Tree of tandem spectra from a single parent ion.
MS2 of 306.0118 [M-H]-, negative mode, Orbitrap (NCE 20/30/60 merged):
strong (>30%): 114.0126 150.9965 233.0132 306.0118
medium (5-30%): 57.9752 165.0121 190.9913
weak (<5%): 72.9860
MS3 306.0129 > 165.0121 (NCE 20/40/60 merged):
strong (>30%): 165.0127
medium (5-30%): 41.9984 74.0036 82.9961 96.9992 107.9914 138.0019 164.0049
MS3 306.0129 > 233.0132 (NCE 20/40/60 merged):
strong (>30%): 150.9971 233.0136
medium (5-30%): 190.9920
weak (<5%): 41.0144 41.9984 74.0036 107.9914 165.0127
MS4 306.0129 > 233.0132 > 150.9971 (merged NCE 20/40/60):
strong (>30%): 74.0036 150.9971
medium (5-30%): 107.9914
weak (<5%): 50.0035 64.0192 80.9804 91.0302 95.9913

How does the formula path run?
C11H8N5O2S2- -(C4H3N3OS)-> C7H5N2OS-
Which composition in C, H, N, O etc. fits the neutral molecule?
C11H9N5O2S2
Report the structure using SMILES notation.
Cc1nnc(NC(=O)Cn2cnc3sccc3c2=O)s1
